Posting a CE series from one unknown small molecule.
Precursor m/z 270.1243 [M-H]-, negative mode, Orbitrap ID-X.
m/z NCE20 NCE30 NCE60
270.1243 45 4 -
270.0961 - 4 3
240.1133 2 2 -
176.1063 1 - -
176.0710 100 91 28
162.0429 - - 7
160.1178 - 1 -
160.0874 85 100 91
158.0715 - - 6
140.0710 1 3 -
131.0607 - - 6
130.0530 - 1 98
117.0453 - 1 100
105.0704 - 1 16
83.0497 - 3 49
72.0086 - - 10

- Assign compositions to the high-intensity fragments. 160.0874 C9H10N3-; 130.0530 C8H6N2-; 117.0453 C7H5N2-; 83.0497 C5H7O-
- Assigned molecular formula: C15H17N3O2
- Structure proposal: O1CCC(C(=O)N(C)Cc2nc3ccccc3[nH]2)=C1C
